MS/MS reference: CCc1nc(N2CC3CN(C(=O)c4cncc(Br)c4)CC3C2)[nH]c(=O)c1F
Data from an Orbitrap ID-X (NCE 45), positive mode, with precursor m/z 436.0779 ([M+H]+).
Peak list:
<pre>
44.049 <0.12> (C2H6N+)
96.044 <0.04> (C5H6NO+)
155.944 <0.07> (C5H3BrN+)
164.082 <0.03> (C8H10N3O+)
170.073 <0.04> (C7H9FN3O+)
171.976 <0.06>
173.955 <0.10>
183.939 <1.00> (C6H3BrNO+)
184.088 <0.10> (C8H11FN3O+)
185.955 <0.06> (C6H5BrNO+)
188.082 <0.10> (C10H10N3O+)
208.088 <0.14> (C10H11FN3O+)
222.104 <0.03> (C11H13FN3O+)
265.110 <0.03> (C12H14FN4O2+)
321.035 <0.04>
416.072 <0.22> (C18H19BrN5O2+)
436.078 <0.09> (C18H20BrFN5O2+)
</pre>
